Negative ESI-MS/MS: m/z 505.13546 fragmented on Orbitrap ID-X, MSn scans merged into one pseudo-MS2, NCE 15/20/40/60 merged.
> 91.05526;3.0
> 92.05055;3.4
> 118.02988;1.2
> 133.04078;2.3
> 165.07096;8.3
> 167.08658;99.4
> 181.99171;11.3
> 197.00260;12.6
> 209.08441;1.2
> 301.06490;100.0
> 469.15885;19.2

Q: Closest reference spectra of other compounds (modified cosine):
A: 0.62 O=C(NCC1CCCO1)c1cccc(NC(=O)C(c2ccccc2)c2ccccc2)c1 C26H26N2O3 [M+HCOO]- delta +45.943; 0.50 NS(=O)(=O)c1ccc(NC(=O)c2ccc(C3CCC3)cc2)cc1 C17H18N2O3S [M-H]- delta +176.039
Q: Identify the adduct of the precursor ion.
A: [M+Cl]-
Q: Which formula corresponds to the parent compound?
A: C28H26N2O3S
Q: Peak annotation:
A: 469.15885 C28H25N2O3S-, 301.06490 C15H13N2O3S-, 197.00260 C7H5N2O3S-, 181.99171 C7H4NO3S-, 167.08658 C13H11-
Q: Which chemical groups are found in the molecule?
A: amide, sulfonamide, benzene ring
Q: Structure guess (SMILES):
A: O=C(Nc1ccc(S(=O)(=O)NCCc2ccccc2)cc1)C(c1ccccc1)c1ccccc1
